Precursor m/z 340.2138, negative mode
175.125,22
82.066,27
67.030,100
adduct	[M-H]-
candidate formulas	C19H35NS2 (0.0 ppm), C15H32FNO6 (-0.8 ppm), C19H27N5O (-1.4 ppm), C12H32N5O4P (+5.5 ppm), C17H32N3O2P (-6.3 ppm); 19 CHNOPSFCl formulas within 10 ppm
formula	C19H27N5O
fragments	175.125 C11H15N2-, 82.066 C5H8N-, 67.030 C3H3N2-
smiles	CC(C)n1nccc1C(=O)NCc1ccnc(N2CCCCCC2)c1
instrument	Bruker timsTOF Pro 2
collision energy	60 eV
ccs	190.7
